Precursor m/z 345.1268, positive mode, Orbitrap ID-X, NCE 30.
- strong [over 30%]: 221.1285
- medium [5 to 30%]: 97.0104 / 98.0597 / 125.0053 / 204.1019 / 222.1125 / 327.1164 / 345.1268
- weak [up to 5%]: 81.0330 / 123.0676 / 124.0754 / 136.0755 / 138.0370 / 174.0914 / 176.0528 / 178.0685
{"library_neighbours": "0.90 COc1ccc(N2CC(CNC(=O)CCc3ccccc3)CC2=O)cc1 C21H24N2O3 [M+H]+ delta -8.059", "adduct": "[M+H]+", "formula": "C18H20N2O3S", "precursor_ion": "C18H21N2O3S+", "fragments": "221.1285 C12H17N2O2+, 125.0053 C6H5OS+, 97.0104 C5H5S+", "smiles": "COc1ccc(N2CC(CNC(=O)Cc3cccs3)CC2=O)cc1"}
